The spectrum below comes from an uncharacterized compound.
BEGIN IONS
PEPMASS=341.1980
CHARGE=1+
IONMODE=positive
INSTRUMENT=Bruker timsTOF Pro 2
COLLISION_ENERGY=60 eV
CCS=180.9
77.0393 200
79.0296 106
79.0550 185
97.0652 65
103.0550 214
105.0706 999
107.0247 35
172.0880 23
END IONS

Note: [M+H]+ assumed; M = 341.1980 - 1.0073 = 340.1907 Da.
Elemental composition C19H24N4O2 (+2.3 ppm, RDBE 10), picked from 37 formulas within 10 ppm.
Given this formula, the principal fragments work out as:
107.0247 C5H3N2O+, loss of C14H22N2O
105.0706 C8H9+, loss of C11H16N4O2
103.0550 C8H7+, loss of C11H18N4O2
97.0652 C6H9O+, loss of C13H16N4O
79.0550 C6H7+, loss of C13H18N4O2
79.0296 C4H3N2+, loss of C15H22N2O2
77.0393 C6H5+, loss of C13H20N4O2; phenyl
Fragment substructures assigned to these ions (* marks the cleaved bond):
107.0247 *C(=O)c1cnccn1
105.0706 *C(C)c1ccccc1
103.0550 *C(C)c1ccccc1
97.0652 *CC1(*)CCOCC1
Verdict: N-({4-[(1-phenylethyl)amino]oxan-4-yl}methyl)pyrazine-2-carboxamide, formula C19H24N4O2, SMILES n1ccnc(C(=O)NCC2(NC(C)c3ccccc3)CCOCC2)c1.
